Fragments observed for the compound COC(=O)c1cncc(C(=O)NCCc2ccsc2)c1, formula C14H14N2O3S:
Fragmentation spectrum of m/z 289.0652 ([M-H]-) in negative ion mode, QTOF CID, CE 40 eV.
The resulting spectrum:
# Mass|INTENSITY|Ion
136.041|638|C7H6NO2-
122.025|32|C6H4NO2-
121.017|999|C6H3NO2-
77.028|465|C5H3N-
